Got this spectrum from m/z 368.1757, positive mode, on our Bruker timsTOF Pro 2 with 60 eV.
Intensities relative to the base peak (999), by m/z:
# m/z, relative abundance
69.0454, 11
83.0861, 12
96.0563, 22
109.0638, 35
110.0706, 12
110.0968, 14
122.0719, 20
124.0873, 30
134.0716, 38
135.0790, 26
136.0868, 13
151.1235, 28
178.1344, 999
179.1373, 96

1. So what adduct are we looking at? [M+H]+
2. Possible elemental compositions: C16H25N5O3S (+1.7 ppm), C15H27ClFN3O4 (+2.8 ppm), C15H30ClN3O3S (-3.3 ppm), C16H25F4N3S (-5.7 ppm); 57 CHNOPSFCl formulas within 10 ppm
3. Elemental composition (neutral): C16H25N5O3S
4. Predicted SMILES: COCCn1cc(S(=O)(=O)Nc2cc(C3CCCCC3)nn2C)cn1
